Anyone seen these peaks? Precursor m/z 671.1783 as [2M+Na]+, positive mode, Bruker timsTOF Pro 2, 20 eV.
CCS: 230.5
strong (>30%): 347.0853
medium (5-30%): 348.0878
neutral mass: 324.0944
formula: C15H17FN2O3S
